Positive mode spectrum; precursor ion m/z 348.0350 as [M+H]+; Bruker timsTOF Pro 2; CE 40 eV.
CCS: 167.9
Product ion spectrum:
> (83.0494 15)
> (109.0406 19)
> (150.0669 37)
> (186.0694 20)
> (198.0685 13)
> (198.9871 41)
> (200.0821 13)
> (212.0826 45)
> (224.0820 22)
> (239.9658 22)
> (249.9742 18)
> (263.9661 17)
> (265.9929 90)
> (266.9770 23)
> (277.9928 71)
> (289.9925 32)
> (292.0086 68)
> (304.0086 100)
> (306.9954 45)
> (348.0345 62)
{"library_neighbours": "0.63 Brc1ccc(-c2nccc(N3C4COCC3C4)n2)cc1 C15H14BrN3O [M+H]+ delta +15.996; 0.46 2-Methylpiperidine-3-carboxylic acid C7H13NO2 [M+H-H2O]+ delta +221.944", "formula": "C15H14BrN3O2", "fragments": "306.9954 C12H10BrN3O2+; 304.0086 C13H11BrN3O+; 292.0086 C12H11BrN3O+; 289.9925 C12H9BrN3O+; 277.9928 C11H9BrN3O+; 265.9929 C10H9BrN3O+; 224.0820 C13H10N3O+; 150.0669 C7H8N3O+", "smiles": "Brc1ccccc1Oc1cc(N2C3COCC2C3)ncn1", "name": "6-[6-(2-bromophenoxy)pyrimidin-4-yl]-3-oxa-6-azabicyclo[3.1.1]heptane"}
